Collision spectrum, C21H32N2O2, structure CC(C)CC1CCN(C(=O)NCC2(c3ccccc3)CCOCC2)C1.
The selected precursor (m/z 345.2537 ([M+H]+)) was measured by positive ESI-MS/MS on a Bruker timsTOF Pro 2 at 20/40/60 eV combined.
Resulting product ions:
84.0816 2 C5H10N+
91.0548 2 C7H7+
98.0607 3 C5H8NO+
98.0972 6 C6H12N+
109.1017 3 C8H13+
112.0764 6 C6H10NO+
112.1129 4 C7H14N+
126.1285 3 C8H16N+
128.1441 29 C8H18N+
129.0704 3 C10H9+
137.0968 2 C9H13O+
154.1235 48 C9H16NO+
171.1501 7 C9H19N2O+
218.1181 2 C13H16NO2+
345.2536 100 C21H33N2O2+
CCS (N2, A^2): 190.2
